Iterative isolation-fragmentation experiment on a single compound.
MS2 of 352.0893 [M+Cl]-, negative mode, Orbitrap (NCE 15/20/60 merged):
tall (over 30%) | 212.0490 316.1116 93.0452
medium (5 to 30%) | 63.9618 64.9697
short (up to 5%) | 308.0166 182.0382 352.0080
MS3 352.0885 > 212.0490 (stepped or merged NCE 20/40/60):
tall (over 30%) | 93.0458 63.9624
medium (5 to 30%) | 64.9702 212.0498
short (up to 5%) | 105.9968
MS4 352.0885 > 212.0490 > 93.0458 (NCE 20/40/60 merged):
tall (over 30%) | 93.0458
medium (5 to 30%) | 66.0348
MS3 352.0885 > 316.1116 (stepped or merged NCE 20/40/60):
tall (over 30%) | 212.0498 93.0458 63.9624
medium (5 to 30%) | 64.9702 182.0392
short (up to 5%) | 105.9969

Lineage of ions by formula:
C16H19ClN3O2S- -(ClH)-> C16H18N3O2S-
1. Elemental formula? C16H19N3O2S
2. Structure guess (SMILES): O=S(=O)(CCc1ccccc1)NC1CN(c2ccccn2)C1
